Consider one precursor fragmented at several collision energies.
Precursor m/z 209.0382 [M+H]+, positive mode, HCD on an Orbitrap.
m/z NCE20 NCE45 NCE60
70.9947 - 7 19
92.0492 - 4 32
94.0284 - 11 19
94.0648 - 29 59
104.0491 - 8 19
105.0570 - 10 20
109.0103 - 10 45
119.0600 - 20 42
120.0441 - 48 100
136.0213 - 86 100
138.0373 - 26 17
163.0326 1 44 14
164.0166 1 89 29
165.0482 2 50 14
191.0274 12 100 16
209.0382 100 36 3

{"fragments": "191.0274 C9H7N2OS+, 165.0482 C8H9N2S+, 163.0326 C8H7N2S+, 94.0284 C5H4NO+", "formula": "C9H8N2O2S", "smiles": "Cc1ncsc1-c1c[nH]cc1C(=O)O"}
